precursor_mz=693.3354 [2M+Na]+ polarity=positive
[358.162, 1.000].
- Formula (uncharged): C18H25NO5
- Instrument: Bruker timsTOF Pro 2
- Collision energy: 20 eV
- CCS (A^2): 258.1
